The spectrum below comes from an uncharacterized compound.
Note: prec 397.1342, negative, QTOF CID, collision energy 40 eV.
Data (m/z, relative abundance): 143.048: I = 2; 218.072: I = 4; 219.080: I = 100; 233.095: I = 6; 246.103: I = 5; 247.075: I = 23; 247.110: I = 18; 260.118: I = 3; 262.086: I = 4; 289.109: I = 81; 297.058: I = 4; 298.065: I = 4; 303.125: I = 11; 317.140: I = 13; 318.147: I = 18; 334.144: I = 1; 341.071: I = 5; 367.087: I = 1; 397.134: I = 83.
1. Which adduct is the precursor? [M-H]-
2. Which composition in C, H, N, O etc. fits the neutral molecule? C20H22N4O3S
3. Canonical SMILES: O=S(C)(=O)c1ccc2ncnc(Nc3ccc(C(=O)NC(C)CC)cc3)c2c1
